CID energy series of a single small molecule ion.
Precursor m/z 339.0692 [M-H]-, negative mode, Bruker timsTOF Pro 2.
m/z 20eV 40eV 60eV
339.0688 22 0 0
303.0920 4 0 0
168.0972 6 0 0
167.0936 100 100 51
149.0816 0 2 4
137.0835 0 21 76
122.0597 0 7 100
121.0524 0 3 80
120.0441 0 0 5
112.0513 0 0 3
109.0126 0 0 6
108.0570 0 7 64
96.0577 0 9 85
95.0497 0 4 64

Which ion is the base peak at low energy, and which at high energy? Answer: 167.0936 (C7H11N4O-) and 122.0597 (C7H8NO-), respectively.
- Elemental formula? C14H17ClN4O2S
- Annotation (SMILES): Cc1n[nH]c(C2CN(C(=O)CCc3ccc(Cl)s3)CCO2)n1
